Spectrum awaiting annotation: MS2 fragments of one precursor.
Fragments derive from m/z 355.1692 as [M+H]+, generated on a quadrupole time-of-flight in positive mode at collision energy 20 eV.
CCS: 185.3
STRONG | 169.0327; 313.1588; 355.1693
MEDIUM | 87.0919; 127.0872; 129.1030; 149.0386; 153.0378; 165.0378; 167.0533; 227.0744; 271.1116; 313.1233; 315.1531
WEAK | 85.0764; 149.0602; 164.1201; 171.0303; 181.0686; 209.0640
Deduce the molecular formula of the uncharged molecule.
C17H26N2O4S
What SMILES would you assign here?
CCCOc1cc(C)c(C)cc1S(=O)(=O)N1CCN(C(C)=O)CC1
